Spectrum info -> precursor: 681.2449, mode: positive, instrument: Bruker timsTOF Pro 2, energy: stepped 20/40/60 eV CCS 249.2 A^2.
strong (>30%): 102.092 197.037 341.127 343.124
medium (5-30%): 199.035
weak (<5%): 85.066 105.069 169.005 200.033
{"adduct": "[2M+H]+", "formula": "C16H21ClN2O4", "fragments": "341.127 C16H22ClN2O4+, 197.037 C10H10ClO2+, 102.092 C5H12NO+, 85.066 C5H9O+", "groups": "urea, benzene ring, aryl chloride", "smiles": "N(Cc1cc(Cl)c2c(c1)OCCCO2)C(=O)NCC1CCOC1"}
